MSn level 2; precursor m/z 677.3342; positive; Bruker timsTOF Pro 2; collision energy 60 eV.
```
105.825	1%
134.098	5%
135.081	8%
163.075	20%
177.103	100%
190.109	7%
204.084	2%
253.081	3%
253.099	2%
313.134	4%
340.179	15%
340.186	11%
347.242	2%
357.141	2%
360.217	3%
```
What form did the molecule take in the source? [2M+H]+
Formula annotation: C20H22N2O3
Proposed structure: COc1ccc(CC(=O)N2CC(C)NC(=O)c3ccccc32)c(C)c1
